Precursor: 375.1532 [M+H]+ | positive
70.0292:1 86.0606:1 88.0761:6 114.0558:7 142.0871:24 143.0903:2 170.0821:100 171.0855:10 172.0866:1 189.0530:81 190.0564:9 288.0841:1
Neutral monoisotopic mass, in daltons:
374.1453
Possible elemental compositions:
C18H25F2O4P (+0.2 ppm), C17H21F3N2O4 (+1.6 ppm), C15H23F5N2OS (+2.1 ppm), C14H29Cl2FN4S (-4.0 ppm), C18H20ClFN6 (+10.0 ppm); 104 CHNOPSFCl formulas within 10 ppm
Formula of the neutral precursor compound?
C17H21F3N2O4
Best-matching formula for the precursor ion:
C17H22F3N2O4+
Going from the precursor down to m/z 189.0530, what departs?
C8H14N2O3
Name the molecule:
4-(morpholin-4-yl)-4-oxo-N-{[3-(2,2,2-trifluoroethoxy)phenyl]methyl}butanamide
Proposed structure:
C1COCCN1C(=O)CCC(=O)NCc1cccc(OCC(F)(F)F)c1
Instrument:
Bruker timsTOF Pro 2
Energy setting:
40 eV
CCS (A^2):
190.0
